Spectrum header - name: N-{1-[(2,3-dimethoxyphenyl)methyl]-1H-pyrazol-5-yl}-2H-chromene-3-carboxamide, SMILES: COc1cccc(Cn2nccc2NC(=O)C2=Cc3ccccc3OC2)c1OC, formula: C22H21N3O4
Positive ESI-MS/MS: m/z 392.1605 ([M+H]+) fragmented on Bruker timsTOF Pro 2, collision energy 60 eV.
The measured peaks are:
      idx      Mass      Int. Annotation
        1    77.039         4     C6H5+
        2    91.055        36     C7H7+
        3   135.044        55   C8H7O2+
        4   136.052       100  C6H6N3O+
Ion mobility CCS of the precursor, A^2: 200.4
